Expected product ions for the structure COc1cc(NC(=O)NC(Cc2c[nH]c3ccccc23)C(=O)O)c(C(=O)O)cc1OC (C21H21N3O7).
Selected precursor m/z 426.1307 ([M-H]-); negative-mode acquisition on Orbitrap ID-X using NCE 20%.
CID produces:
**intense, above 30% of base peak** 222.0400 [C10H8NO5-]; 229.0611 [C12H9N2O3-]
**moderate, 5-30%** 100.0034 [C3H2NO3-]; 186.0552 [C11H8NO2-]; 196.0607 [C9H10NO4-]; 203.0819 [C11H11N2O2-]
**faint, below 5%** 142.0663 [C10H8N-]; 178.0500 [C9H8NO3-]
